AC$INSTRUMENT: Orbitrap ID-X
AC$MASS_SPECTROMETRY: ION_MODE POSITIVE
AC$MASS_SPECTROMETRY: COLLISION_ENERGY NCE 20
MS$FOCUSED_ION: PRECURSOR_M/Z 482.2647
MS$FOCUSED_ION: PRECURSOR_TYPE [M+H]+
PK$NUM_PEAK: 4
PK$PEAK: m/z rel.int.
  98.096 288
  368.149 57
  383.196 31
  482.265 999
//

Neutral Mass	481.2577
Formula	C27H35N3O5
Precursor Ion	C27H36N3O5+
Fragments	383.196 C22H27N2O4+, 368.149 C21H22NO5+, 98.096 C6H12N+
Rdbe	12
Groups	amide, methoxy, tertiary amine, benzene ring, piperidine
Smiles	CCC(=O)N1CCOc2c(cc(-c3cc(OC)cc(OC)c3)cc2C(=O)NC2CCCN(C)C2)C1
